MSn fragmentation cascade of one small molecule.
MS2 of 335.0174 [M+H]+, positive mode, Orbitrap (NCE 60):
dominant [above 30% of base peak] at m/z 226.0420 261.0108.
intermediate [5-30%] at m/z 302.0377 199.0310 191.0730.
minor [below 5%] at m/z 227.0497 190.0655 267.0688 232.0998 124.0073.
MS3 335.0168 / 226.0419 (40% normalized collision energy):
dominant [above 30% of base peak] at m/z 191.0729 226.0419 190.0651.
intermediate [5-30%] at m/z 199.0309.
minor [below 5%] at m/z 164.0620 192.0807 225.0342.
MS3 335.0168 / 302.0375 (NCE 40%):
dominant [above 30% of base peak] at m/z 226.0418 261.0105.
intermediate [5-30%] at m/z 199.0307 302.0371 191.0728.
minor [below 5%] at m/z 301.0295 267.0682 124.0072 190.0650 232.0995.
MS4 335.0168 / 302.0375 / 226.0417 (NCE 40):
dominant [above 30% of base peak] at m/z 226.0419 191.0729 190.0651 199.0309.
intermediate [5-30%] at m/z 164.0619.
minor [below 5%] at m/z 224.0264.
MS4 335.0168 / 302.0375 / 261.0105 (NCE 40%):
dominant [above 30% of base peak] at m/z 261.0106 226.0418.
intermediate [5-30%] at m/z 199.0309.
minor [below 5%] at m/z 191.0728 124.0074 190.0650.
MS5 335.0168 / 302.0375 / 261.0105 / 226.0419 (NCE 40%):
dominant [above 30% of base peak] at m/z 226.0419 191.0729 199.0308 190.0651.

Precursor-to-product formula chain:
C16H13Cl2N2S+, minus C2H4ClNS gives C14H9ClN+
C16H13Cl2N2S+, minus HS gives C16H12Cl2N2+, minus C2H3ClN gives C14H9ClN+
C16H13Cl2N2S+, minus HS gives C16H12Cl2N2+, minus C2H3N gives C14H9Cl2N+, minus Cl gives C14H9ClN+
FORMULA: C16H12Cl2N2S
SMILES: CN1C(=S)CN=C(c2ccccc2Cl)c2cc(Cl)ccc21
